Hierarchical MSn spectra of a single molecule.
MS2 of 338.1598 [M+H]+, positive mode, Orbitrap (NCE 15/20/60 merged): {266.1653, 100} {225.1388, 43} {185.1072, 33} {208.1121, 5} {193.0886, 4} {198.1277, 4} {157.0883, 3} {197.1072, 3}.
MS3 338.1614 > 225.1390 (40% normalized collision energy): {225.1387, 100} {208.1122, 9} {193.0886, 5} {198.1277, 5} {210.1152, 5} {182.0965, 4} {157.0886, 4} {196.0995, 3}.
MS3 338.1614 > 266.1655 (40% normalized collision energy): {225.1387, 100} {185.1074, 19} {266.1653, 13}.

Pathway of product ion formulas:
C18H20N5O2+ -(C3H3N3O2)-> C15H17N2+
formula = C18H19N5O2
smiles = CCc1cc(N2CCC(n3cc(C(=O)O)nn3)C2)c2ccccc2n1
